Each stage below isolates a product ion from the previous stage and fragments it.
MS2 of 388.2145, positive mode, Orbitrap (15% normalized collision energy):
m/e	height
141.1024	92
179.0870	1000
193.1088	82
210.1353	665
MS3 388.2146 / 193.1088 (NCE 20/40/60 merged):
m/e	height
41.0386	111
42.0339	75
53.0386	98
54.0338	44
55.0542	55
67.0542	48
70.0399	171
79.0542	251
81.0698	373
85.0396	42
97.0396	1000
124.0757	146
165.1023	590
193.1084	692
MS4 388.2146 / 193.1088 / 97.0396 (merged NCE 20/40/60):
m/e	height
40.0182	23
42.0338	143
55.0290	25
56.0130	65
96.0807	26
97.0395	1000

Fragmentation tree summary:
C20H27FN5O2+, minus C11H14FNO gives C9H13N4O+, minus C5H8N2 gives C4H5N2O+
Q: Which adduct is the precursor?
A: [M+H]+
Q: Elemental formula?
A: C20H26FN5O2
Q: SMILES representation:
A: CC1(C)CC(NC(=O)N2CCC(Cn3ccnn3)CC2)c2ccc(F)cc2O1
